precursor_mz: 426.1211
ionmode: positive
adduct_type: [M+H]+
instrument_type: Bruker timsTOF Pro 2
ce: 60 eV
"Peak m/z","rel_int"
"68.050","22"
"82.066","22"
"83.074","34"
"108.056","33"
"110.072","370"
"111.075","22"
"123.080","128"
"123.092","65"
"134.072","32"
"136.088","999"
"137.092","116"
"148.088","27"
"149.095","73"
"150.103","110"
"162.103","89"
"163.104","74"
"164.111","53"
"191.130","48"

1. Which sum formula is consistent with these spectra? C18H18F3N5O2S
2. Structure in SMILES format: N#Cc1ccc(S(=O)(=O)N2CCCC(c3nnc4n3CCC4)C2)cc1C(F)(F)F
